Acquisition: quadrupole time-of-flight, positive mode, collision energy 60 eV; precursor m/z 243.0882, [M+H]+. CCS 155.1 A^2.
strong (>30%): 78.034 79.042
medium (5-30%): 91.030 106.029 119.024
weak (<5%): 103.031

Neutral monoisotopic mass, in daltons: 242.0804
Deduce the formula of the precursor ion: C12H11N4O2+
Which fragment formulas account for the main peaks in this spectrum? 119.024 C6H3N2O+, 106.029 C6H4NO+, 91.030 C5H3N2+, 79.042 C5H5N+, 78.034 C5H4N+
Deduce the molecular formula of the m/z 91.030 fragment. C5H3N2+
Which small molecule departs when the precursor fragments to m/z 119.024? C6H8N2O
Chemical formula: C12H10N4O2
Unsaturation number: 10
Substructures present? amide; pyridine
Top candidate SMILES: NC(=O)c1cccc(NC(=O)c2ccncc2)n1
